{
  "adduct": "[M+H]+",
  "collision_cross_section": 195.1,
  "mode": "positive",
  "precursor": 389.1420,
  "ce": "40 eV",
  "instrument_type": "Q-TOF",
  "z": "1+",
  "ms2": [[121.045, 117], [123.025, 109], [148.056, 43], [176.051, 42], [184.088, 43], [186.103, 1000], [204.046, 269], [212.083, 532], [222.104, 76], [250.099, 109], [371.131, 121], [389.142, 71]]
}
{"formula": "C22H17FN4O2", "name": "2-[2-(4-fluorophenyl)-1,3-oxazol-4-yl]-N-{2-[(pyridin-4-yl)amino]phenyl}acetamide", "smiles": "O=C(Cc1coc(-c2ccc(F)cc2)n1)Nc1ccccc1Nc1ccncc1"}
